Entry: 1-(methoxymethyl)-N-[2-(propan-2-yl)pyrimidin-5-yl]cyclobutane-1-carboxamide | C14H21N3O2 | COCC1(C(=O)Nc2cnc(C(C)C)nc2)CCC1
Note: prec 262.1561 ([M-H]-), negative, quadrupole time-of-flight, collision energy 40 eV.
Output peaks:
>30%: 218.094 [C11H12N3O2-]
5-30%: 136.088 [C7H10N3-] 174.103 [C10H12N3-] 234.125 [C12H16N3O2-]
<5%: 202.098 [C11H12N3O-] 204.113 [C11H14N3O-] 214.098 [C12H12N3O-]
Ion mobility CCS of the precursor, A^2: 170.0
